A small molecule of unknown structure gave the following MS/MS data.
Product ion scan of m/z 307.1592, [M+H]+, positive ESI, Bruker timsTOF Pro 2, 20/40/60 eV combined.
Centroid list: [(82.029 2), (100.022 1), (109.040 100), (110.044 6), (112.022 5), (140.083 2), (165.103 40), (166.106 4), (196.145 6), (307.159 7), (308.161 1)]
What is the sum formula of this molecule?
C15H22N4OS
What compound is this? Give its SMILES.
Cc1nn(C(C)(C)C)cc1C(=O)N(C)CCc1nccs1
Name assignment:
1-tert-butyl-N,3-dimethyl-N-[2-(1,3-thiazol-2-yl)ethyl]-1H-pyrazole-4-carboxamide
